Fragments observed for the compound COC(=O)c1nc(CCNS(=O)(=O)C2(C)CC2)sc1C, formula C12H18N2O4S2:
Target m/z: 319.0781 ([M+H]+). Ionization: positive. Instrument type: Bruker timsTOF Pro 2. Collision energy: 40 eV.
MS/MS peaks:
strong (>30%): 139.0090 [C6H5NOS+] 140.0168 [C6H6NOS+] 152.0168 [C7H6NOS+] 194.0638 214.9947 [C7H7N2O2S2+]
medium (5-30%): 70.9956 [C3H3S+] 98.9905 [C4H3OS+] 111.0143 [C5H5NS+] 112.0220 [C5H6NS+] 124.0221 [C6H6NS+] 136.0761 138.0012 [C6H4NOS+] 148.0435 [C5H10NO2S+] 150.0377 151.0453 166.0688 167.0285 [C7H7N2OS+] 169.0433 [C7H9N2OS+] 193.0558 287.0523 [C11H15N2O3S2+]
CCS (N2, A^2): 167.4
